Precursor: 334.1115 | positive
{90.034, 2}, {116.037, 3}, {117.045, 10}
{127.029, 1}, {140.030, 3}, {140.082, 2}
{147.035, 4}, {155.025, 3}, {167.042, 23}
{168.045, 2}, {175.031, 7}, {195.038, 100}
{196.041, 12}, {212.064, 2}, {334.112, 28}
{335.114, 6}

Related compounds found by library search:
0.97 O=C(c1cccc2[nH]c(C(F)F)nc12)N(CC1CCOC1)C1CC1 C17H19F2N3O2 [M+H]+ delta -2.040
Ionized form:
[M+H]+
Monoisotopic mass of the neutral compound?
333.1037
What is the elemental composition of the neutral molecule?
C15H13F2N5O2
The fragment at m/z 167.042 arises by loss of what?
C7H9N3O2
SMILES:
FC(F)c1nc2c(-c3nc(C4CCC(=O)NC4)no3)cccc2[nH]1
Instrument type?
Bruker timsTOF Pro 2
Which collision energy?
20/40/60 eV combined
Collision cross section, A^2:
168.2
